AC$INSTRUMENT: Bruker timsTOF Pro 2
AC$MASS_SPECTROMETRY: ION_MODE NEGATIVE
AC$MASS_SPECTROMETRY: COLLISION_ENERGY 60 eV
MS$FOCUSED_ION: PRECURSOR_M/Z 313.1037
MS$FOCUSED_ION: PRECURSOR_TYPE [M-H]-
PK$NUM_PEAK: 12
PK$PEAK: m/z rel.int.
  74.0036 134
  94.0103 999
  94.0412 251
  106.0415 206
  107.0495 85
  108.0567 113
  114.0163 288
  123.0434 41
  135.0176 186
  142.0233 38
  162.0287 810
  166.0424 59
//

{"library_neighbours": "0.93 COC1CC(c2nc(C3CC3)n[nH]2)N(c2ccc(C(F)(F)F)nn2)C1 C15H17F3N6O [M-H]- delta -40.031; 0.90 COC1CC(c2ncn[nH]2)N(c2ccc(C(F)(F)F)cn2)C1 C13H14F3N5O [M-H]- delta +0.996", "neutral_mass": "314.1103", "formula": "C12H13F3N6O", "precursor_ion": "C12H12F3N6O-", "groups": "methoxy, pyrrolidine, trifluoromethyl", "name": "3-[(2S,4R)-4-methoxy-2-(1H-1,2,4-triazol-5-yl)pyrrolidin-1-yl]-6-(trifluoromethyl)pyridazine", "smiles": "COC1CC(c2ncn[nH]2)N(c2ccc(C(F)(F)F)nn2)C1"}
